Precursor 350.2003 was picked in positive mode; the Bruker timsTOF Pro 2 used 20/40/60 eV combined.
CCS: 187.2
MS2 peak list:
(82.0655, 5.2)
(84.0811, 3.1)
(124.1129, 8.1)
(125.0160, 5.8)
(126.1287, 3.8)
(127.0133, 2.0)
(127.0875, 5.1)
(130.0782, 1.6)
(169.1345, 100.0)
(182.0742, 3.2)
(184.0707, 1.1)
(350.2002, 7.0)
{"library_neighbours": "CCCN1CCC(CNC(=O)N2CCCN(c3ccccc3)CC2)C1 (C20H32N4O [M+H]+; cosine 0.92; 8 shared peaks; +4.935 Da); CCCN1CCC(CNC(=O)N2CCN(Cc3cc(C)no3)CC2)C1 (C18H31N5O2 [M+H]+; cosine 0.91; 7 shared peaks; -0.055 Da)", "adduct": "[M+H]+", "candidate_formulas": "C12H27F4N5S (+2.0 ppm), C19H28ClN3O (+2.7 ppm), C20H31NS2 (+9.3 ppm), C12H27N7O3S (+9.8 ppm); 29 CHNOPSFCl formulas within 10 ppm", "formula": "C19H28ClN3O", "fragments": "182.0742 C10H13ClN+; 169.1345 C9H17N2O+; 127.0875 C6H11N2O+; 126.1287 C8H16N+; 125.0160 C7H6Cl+; 124.1129 C8H14N+; 84.0811 C5H10N+; 82.0655 C5H8N+", "smiles": "CCCN1CCC(CNC(=O)N2CC(Cc3ccccc3Cl)C2)C1"}
